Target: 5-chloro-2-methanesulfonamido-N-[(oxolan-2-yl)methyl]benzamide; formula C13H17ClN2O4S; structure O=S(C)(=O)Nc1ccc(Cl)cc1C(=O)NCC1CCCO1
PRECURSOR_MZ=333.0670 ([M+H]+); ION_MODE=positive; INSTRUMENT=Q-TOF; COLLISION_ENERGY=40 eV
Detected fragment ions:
strong (>30%): 139.0189 152.9983 154.0059 170.0248 231.9837
medium (5-30%): 85.0659 138.0110 166.0066 167.0138 168.0219 183.0090 184.0407
